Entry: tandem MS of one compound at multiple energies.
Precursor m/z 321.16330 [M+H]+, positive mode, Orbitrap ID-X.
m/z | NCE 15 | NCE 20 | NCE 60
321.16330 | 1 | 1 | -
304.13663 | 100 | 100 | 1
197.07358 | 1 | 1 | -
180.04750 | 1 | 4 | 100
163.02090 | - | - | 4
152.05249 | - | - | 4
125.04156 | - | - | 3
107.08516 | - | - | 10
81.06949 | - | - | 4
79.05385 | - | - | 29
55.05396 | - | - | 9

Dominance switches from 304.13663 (C17H22NO2S+) to 180.04750 (C9H10NOS+) across the collision energy range.
Suggest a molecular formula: C17H24N2O2S. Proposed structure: c12sc(NC(=O)CCC3CCCC3)c(C(N)=O)c1CCCC2.
